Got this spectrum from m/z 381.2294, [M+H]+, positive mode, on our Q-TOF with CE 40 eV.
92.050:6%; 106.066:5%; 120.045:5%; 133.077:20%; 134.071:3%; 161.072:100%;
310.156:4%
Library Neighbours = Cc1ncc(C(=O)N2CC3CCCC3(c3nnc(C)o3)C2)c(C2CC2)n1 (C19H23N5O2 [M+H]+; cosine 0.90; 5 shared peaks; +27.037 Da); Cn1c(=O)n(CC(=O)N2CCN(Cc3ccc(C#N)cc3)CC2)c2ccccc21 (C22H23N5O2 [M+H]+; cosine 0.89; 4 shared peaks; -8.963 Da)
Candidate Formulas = C17H31F3N4S (-0.1 ppm), C15H28N10S (+0.6 ppm), C19H29FN4O3 (-0.6 ppm), C22H28N4O2 (+2.4 ppm); 44 CHNOPSFCl formulas within 10 ppm
Formula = C22H28N4O2
Fragments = 161.072 C9H9N2O+, 133.077 C8H9N2+, 120.045 C7H6NO+, 106.066 C7H8N+, 92.050 C6H6N+
Groups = amide; methoxy; tertiary amine; benzene ring; pyrrolidine; pyrimidine
Smiles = COc1ccccc1C(CNC(=O)c1cnc(C)nc1C1CC1)N1CCCC1
Name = 4-cyclopropyl-N-[2-(2-methoxyphenyl)-2-(pyrrolidin-1-yl)ethyl]-2-methylpyrimidine-5-carboxamide
